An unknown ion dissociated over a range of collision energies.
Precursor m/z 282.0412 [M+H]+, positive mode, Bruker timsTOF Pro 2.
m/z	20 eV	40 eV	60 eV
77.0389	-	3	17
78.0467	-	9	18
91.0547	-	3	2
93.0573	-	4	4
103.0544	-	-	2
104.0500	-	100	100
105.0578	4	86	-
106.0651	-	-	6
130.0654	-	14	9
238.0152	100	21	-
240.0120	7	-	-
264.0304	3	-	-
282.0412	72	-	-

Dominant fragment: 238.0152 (C8H7F3NO2S+) at low energy, 104.0500 (C7H6N+) at high energy.
FRAGMENTS	238.0152 C8H7F3NO2S+, 130.0654 C9H8N+, 105.0578 C7H7N+, 104.0500 C7H6N+, 78.0467 C6H6+, 77.0389 C6H5+
FORMULA	C10H10F3NO3S
SMILES	O=S(=O)(c1ccccc1N1CC(O)C1)C(F)(F)F
